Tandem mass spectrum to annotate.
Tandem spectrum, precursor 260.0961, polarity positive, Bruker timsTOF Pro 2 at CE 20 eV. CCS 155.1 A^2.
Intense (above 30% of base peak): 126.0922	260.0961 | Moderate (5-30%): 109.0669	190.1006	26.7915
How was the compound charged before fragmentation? [M+H-H2O]+. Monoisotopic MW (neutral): 277.0984. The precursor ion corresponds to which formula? C11H18NO4S+. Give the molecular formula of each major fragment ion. 126.0922 C7H12NO+. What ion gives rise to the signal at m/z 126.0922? C7H12NO+. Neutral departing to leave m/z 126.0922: C4H6O3S. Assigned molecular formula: C11H19NO5S. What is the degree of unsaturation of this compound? 3. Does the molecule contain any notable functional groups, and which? carboxylic acid; sulfonamide. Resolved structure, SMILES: O=C(O)C1CCC(NS(=O)(=O)C2CCOC2)CC1. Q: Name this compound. 4-(oxolane-3-sulfonamido)cyclohexane-1-carboxylic acid.
